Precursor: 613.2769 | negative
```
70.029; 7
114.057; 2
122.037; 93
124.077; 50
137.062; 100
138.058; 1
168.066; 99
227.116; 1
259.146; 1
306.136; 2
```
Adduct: [2M-H]-
Formula: C16H21NO5
Rdbe: 7
Groups: carboxylic acid; amide; methoxy; benzene ring; pyrrolidine
Name: 1-[3-(2-methoxy-4-methylphenoxy)propanoyl]pyrrolidine-3-carboxylic acid
Smiles: COc1cc(C)ccc1OCCC(=O)N1CCC(C(=O)O)C1
Instrument: Bruker timsTOF Pro 2
Collision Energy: 60 eV
Ccs: 240.5
